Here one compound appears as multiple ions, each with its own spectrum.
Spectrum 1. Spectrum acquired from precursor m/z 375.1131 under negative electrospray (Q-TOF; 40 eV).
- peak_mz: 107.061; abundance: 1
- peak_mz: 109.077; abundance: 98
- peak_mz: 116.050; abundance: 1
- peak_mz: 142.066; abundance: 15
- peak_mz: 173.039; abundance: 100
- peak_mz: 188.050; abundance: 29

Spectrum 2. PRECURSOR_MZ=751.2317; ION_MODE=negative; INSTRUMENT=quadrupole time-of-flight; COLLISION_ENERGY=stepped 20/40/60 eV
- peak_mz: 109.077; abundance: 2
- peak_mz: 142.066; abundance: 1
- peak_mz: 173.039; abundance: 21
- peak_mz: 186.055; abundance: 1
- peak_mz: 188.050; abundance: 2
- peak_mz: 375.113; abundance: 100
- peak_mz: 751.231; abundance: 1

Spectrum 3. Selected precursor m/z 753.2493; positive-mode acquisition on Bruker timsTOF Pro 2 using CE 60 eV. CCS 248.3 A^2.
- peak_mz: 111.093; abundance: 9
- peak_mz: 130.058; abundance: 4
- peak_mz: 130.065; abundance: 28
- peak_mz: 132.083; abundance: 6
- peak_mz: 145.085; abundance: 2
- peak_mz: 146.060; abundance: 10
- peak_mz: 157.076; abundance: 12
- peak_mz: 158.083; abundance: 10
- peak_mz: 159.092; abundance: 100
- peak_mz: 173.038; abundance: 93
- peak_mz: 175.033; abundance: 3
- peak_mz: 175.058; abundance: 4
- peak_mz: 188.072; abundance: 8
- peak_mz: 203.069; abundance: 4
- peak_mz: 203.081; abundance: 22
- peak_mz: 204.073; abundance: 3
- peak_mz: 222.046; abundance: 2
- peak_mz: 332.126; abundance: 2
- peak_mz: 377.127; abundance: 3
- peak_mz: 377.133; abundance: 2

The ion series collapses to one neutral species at 376.1204 from 375.1131 as [M-H]-, 376.1195 from 751.2317 as [2M-H]-, 376.1210 from 753.2493 as [2M+H]+.
{"formula": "C17H20N4O4S", "fragments": "from the [2M+H]+ precursor, 159.092 C10H11N2+, 130.065 C9H8N+, 111.093 C6H11N2+", "smiles": "Cc1nn(C)c(C)c1S(=O)(=O)NC(Cc1c[nH]c2ccccc12)C(=O)O", "name": "3-(1H-indol-3-yl)-2-(1,3,5-trimethyl-1H-pyrazole-4-sulfonamido)propanoic acid"}
